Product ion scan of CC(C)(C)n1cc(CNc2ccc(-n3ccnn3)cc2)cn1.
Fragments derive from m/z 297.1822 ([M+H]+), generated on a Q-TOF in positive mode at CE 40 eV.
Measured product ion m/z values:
Tall: [241.120 160.075 81.045]
Medium: [133.076 106.066 145.077 132.069 133.064 297.183 117.057]
Short: [131.061 107.062]
Collision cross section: 188.1
